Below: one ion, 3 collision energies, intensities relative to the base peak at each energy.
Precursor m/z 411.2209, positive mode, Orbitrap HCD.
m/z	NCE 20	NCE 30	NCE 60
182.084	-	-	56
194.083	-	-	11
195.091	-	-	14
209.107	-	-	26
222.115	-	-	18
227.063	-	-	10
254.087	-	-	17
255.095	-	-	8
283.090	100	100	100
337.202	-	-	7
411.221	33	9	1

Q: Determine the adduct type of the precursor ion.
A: [M+H]+
Q: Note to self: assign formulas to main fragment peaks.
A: 283.090 C16H15N2OS+; 254.087 C15H14N2S+; 227.063 C13H11N2S+; 222.115 C15H14N2+; 209.107 C14H13N2+; 195.091 C13H11N2+; 194.083 C13H10N2+; 182.084 C12H10N2+
Q: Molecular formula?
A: C23H30N4OS
Q: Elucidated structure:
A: CCCN1CCN(C(=O)c2ccc(-c3ccc(N4CCSCC4)nc3)cc2)CC1
Q: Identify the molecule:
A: 4-{5-[4-(4-PROPYLPIPERAZINE-1-CARBONYL)PHENYL]PYRIDIN-2-YL}THIOMORPHOLINE
